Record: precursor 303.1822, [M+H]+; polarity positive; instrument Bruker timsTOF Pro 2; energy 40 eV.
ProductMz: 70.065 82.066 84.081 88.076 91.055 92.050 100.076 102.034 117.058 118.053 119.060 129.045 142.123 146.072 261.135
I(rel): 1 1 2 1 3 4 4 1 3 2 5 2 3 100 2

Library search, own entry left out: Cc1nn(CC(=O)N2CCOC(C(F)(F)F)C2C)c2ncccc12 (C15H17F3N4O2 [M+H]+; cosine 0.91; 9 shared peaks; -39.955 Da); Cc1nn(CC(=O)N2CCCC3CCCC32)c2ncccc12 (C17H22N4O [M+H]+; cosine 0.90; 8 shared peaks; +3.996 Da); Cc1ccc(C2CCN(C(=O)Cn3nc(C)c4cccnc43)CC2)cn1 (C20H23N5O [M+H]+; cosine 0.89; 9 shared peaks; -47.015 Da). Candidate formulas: C16H22N4O2 (+2.1 ppm), C15H26O6 (+6.6 ppm), C11H20F2N8 (-9.8 ppm); 16 CHNOPSFCl formulas within 10 ppm. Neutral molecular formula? C16H22N4O2. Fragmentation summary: 146.072 C8H8N3+, 100.076 C5H10NO+, 92.050 C6H6N+. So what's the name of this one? 2-{3-methyl-1H-pyrazolo[3,4-b]pyridin-1-yl}-1-[(3R)-3-(propan-2-yloxy)pyrrolidin-1-yl]ethan-1-one. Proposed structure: Cc1nn(CC(=O)N2CCC(OC(C)C)C2)c2ncccc12.
